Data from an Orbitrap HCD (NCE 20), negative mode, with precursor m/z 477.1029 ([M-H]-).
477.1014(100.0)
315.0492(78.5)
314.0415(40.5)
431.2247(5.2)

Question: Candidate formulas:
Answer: C27H15F5N2O (-0.6 ppm), C22H22O12 (-2.0 ppm), C21H20F2N4O5S (-4.3 ppm), C19H17ClF2N8O3 (+4.5 ppm); 223 CHNOPSFCl formulas within 5 ppm
Question: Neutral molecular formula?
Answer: C22H22O12
Question: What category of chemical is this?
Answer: Flavonoid glycosides
Question: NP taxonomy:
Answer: Shikimates and Phenylpropanoids / Flavonoids / Flavonols
Question: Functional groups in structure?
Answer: phenol, alcohol, methoxy, glycoside, benzene ring
Question: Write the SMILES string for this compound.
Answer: COc1cc(O)c2c(=O)c(OC3OC(CO)C(O)C(O)C3O)c(-c3ccc(O)c(O)c3)oc2c1
Question: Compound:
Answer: Rhamnetin 3-O-
Question: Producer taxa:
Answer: Oxytropis strobilacea, Oxytropis racemosa
